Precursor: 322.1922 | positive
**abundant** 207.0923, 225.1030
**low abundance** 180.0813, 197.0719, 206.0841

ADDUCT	[M+H]+
FORMULA	C20H23N3O
FRAGMENTS	225.1030 C14H13N2O+; 207.0923 C14H11N2+; 197.0719 C12H9N2O+
NAME	3-{2-azabicyclo[2.2.1]heptane-2-carbonyl}-2-(pyrrolidin-1-yl)quinoline
SMILES	O=C(c1cc2ccccc2nc1N1CCCC1)N1CC2CCC1C2
INSTRUMENT	Bruker timsTOF Pro 2
COLLISION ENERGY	40 eV
CCS	179.4
